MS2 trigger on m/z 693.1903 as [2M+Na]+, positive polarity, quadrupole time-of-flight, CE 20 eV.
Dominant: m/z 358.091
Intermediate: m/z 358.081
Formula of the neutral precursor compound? C15H12F3N5O.
